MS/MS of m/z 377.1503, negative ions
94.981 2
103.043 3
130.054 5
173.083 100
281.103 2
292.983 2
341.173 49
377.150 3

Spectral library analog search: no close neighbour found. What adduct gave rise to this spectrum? [M+Cl]-. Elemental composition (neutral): C17H22N6O2. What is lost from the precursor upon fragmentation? ClH (hydrogen chloride) to 341.173. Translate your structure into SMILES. Cc1nc(-c2cccc(NC(=O)NC(C)CN3CCCC3=O)c2)n[nH]1. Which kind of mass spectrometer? Orbitrap ID-X, MSn scans merged into one pseudo-MS2. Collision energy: stepped or merged NCE 15/20/40/60.
